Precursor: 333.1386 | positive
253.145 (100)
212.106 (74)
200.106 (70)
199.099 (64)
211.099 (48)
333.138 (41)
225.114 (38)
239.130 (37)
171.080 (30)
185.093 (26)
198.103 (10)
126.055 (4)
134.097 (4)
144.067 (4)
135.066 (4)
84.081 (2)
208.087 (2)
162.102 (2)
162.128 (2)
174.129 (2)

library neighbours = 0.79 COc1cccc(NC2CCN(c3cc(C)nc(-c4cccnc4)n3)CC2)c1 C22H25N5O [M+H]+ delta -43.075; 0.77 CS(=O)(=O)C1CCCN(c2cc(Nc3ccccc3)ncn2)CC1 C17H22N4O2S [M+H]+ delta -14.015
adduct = [M+H]+
neutral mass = 332.1307
formula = C16H20N4O2S
smiles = c1ccc(Nc2cc(N3CCC(CS(C)(=O)=O)C3)ncn2)cc1
name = 6-[3-(methanesulfonylmethyl)pyrrolidin-1-yl]-N-phenylpyrimidin-4-amine
instrument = Bruker timsTOF Pro 2
collision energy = 40 eV
ccs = 182.9
